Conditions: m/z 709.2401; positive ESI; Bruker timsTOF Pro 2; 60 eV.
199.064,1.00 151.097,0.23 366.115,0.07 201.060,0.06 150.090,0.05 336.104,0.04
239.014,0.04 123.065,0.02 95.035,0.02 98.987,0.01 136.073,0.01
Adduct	[2M+Na]+
Formula	C16H22FNO4S
Fragments	366.115 C16H22FNNaO4S+; 336.104 C15H20FNNaO3S+; 150.090 C7H13NNaO+
Smiles	CC(C(=O)NC(C)(C)C)S(=O)Cc1cc(F)cc2c1OCOC2
